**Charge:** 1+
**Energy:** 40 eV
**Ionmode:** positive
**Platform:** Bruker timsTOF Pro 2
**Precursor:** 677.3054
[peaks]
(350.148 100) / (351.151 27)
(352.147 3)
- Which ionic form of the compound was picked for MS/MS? [2M+Na]+
- Formula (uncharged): C18H21N3O3
- Degrees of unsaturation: 10
